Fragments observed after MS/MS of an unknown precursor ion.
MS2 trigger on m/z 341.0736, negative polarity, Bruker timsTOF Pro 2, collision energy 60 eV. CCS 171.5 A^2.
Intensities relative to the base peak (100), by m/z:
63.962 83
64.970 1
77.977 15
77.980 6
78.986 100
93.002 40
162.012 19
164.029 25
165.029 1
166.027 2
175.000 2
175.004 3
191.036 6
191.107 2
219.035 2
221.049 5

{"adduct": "[M-H]-", "formula": "C15H19ClN2O3S", "smiles": "CC(CS(C)(=O)=O)N(C)C(=O)Cc1c[nH]c2cc(Cl)ccc12"}
